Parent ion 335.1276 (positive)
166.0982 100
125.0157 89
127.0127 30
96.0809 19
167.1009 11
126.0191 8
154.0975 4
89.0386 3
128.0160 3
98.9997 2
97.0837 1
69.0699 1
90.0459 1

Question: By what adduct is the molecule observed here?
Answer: [M+H]+
Question: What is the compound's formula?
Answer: C16H19ClN4O2
Question: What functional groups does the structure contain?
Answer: amide; benzene ring; aryl chloride
Question: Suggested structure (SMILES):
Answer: O=C(Cn1nc2n(c1=O)CCCCC2)NCc1ccccc1Cl
Question: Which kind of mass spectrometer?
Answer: Bruker timsTOF Pro 2
Question: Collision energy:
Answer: 40 eV
Question: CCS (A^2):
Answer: 179.9
